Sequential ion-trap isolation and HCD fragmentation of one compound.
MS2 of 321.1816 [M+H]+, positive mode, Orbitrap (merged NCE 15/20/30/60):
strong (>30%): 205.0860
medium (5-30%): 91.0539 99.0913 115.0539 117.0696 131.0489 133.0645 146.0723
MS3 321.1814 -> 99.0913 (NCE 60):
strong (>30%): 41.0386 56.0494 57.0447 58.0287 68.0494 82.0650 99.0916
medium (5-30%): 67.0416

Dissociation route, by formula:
C17H25N2O4+ -(C12H14O4)-> C5H11N2+
Formula: C17H24N2O4
Structure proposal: C=CCc1cc(C(=O)NCCCC(=O)NC)cc(OC)c1OC
